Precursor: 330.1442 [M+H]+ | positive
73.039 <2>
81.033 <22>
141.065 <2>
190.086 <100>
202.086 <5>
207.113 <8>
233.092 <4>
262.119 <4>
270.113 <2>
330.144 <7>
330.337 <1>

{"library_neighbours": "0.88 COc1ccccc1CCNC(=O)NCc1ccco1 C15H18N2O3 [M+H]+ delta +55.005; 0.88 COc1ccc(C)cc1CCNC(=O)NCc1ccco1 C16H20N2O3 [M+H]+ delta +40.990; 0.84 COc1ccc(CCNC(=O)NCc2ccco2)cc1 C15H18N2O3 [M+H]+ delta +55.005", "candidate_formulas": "C14H23ClF3NO2 (-0.1 ppm), C13H23F3NO3P (+0.5 ppm), C11H20N7O3P (+1.2 ppm), C17H19N3O4 (-1.9 ppm), C10H24FN5O2S2 (+4.2 ppm); 23 CHNOPSFCl formulas within 5 ppm", "formula": "C17H19N3O4", "smiles": "o1cccc1CNC(=O)NC1CC(=O)N(c2cccc(OC)c2)C1", "instrument": "Orbitrap ID-X", "collision_energy": "NCE 20%"}
